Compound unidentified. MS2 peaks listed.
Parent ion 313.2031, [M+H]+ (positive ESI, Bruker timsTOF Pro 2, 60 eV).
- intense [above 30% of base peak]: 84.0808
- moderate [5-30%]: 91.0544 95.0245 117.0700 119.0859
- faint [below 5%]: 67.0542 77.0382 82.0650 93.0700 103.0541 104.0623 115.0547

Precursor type [M+H]+; M(neutral) = 313.2031 - 1.0073 = 312.1958 Da.
Formula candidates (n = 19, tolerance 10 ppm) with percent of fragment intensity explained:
C15H25FN4O2 -1.1 ppm, 99%
C18H24N4O +2.6 ppm, 100%
C11H21FN10 +7.5 ppm, 100%
C18H24N4O and C11H21FN10 explain the fragments about equally well. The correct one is C18H24N4O (+2.6 ppm, RDBE 9).
Main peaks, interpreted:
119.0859 C9H11+, loss of C9H14N4O
117.0700 C9H9+, loss of C9H16N4O
95.0245 C4H3N2O+, loss of C14H22N2
91.0544 C7H7+, loss of C11H18N4O; benzyl/tropylium
84.0808 C5H10N+, loss of C13H15N3O; tetrahydropyridinium (piperidine type)
Parts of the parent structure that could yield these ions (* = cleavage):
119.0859 *C(C)c1ccccc1C
117.0700 *C(C)c1ccccc1C
95.0245 *C(=O)c1ccn(*)n1
91.0544 *c1ccccc1C
The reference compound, c1cccc(C)c1C(C)NC(=O)c1ccn(C2CCCNC2)n1, has the formula C18H24N4O.
